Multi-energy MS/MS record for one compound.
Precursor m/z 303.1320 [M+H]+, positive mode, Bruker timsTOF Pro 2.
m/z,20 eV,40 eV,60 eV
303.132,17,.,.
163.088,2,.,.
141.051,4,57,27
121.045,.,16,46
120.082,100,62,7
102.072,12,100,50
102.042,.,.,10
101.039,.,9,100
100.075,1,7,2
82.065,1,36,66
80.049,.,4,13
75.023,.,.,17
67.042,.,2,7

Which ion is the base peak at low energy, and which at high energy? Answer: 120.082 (C5H11FNO+) and 101.039 (C8H5+), respectively.
fragments: 141.051 C8H7F2+; 121.045 C8H6F+; 120.082 C5H11FNO+; 102.072 C5H9FN+; 101.039 C8H5+; 82.065 C5H8N+; 80.049 C5H6N+; 75.023 C6H3+
formula: C14H17F3N2O2
smiles: CC(NC(=O)N1CC(F)CC1CO)c1ccc(F)cc1F
